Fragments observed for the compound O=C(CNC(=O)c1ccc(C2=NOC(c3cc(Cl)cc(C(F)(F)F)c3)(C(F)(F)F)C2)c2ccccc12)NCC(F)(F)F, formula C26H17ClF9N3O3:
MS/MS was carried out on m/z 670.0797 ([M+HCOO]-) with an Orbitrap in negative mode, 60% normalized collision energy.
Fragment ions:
65.998 62
68.995 32
86.004 19
95.024 42
113.015 47
161.016 55
166.065 51
186.055 49
191.060 19
245.993 100
262.061 43
290.056 61
